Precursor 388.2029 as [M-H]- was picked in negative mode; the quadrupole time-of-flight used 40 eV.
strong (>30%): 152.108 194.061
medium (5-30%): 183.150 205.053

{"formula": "C24H27N3O2", "groups": "amide, nitrile, benzene ring", "smiles": "CNC(=O)CC1(CNC(=O)c2ccccc2-c2ccccc2C#N)CCCCC1"}
